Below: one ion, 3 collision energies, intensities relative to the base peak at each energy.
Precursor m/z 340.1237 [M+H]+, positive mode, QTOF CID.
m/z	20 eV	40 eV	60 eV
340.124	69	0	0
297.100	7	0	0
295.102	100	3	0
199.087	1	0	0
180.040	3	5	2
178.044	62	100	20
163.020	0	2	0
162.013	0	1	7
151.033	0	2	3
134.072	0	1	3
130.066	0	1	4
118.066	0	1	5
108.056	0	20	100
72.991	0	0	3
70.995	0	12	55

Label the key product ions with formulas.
295.102 C16H15N4S+, 178.044 C8H8N3S+
Top-ranked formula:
C17H17N5OS
Resolved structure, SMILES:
Cn1cc(-c2nc(CN3c4ccccc4CC3C(N)=O)cs2)cn1
